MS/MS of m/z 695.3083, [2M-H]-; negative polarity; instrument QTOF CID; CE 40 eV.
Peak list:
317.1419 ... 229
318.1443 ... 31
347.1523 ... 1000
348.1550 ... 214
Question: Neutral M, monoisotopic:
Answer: 348.1586
Question: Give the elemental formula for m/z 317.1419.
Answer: C19H17N4O-
Question: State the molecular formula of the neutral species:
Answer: C20H20N4O2
Question: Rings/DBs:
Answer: 13
Question: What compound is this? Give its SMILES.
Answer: c1cc(C(=O)N2CCC(CO)(c3ccccc3)C2)ccc1-c1ncn[nH]1
Question: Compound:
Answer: {3-phenyl-1-[4-(1H-1,2,4-triazol-5-yl)benzoyl]pyrrolidin-3-yl}methanol
